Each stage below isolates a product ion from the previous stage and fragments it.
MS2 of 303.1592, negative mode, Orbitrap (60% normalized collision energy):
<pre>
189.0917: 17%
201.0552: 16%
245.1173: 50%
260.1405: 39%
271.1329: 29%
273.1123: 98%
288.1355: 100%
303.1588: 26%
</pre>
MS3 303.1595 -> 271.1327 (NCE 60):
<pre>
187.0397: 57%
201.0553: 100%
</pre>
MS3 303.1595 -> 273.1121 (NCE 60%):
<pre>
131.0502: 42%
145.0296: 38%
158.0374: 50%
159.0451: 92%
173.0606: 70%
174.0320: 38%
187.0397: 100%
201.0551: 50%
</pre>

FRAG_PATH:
C18H23O4- -(CH4O)-> C17H19O3-
C18H23O4- -(C2H6)-> C16H17O4-
1. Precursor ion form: [M-H]-
2. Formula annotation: C18H24O4
3. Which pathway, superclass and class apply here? Terpenoids / Diterpenoids / Podocarpane diterpenoids
4. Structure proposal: COc1cc2c(cc1O)C1(C)CCC(O)C(C)(C)C1CC2=O
5. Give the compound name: 2,6-dihydroxy-7-methoxy-1,1,4a-trimethyl-3,4,10,10a-tetrahydro-2H-phenanthren-9-one
